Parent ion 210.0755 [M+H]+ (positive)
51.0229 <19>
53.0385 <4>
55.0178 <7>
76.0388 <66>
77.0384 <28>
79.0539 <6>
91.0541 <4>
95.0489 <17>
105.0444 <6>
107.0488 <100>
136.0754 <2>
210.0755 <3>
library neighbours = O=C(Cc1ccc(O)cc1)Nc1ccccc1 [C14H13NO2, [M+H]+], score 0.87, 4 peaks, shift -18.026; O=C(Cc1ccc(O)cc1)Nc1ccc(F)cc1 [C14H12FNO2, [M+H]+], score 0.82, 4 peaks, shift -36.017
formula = C10H11NO4
class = Organic acids and derivatives > Carboxylic acids and derivatives
smiles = O=C(O)CNC(=O)Cc1ccc(O)cc1
name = 4-Hydroxyphenylacetylglycine
instrument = Orbitrap ID-X, MSn scans merged into one pseudo-MS2
collision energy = merged NCE 15/20/40/60
